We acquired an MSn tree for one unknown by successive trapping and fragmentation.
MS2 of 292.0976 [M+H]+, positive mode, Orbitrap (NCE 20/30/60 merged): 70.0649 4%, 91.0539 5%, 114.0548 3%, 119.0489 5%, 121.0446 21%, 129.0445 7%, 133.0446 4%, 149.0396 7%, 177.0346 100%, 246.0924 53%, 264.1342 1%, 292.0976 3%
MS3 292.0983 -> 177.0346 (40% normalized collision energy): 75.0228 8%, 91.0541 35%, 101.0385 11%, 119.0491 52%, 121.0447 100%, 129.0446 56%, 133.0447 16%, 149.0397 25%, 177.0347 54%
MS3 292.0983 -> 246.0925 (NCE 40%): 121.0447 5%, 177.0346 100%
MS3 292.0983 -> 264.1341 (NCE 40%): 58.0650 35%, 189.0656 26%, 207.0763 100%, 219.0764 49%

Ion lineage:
C15H15FNO4+ -(C5H9NO2)-> C10H6FO2+
C15H15FNO4+ -(CH2O2)-> C14H13FNO2+
Q: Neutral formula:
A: C15H14FNO4
Q: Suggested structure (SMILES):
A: Cc1c(C(=O)N2CCCC2C(=O)O)oc2c(F)cccc12
